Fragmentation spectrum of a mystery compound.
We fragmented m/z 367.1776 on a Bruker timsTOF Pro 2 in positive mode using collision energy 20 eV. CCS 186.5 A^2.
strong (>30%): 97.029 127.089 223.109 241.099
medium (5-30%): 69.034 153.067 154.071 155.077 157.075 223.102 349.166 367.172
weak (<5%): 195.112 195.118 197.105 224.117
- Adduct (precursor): [M+H]+
- Write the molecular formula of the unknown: C20H22N4O3
- Predicted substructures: amide; benzene ring; pyrazole
- What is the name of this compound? (2S,3S)-N-methyl-N-[(5-methyl-1,2-oxazol-3-yl)methyl]-2-(1-phenyl-1H-pyrazol-4-yl)oxolane-3-carboxamide
- Deduced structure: Cc1cc(CN(C)C(=O)C2CCOC2c2cnn(-c3ccccc3)c2)no1
